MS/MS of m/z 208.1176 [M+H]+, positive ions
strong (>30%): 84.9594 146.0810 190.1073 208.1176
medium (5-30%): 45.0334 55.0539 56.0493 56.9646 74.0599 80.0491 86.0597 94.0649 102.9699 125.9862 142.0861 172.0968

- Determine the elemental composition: C8H17NO5
- Which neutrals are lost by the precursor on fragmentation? H2O (water) to 190.1073; H4O2 (two waters) to 172.0968
- Please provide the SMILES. OCCN1CC(O)C(O)C(O)C1CO
- Give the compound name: Miglitol
- Biological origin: Hintonia latiflora
- Instrument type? Orbitrap ID-X, MSn scans merged into one pseudo-MS2
- Energy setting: NCE 20/30/40/60 merged
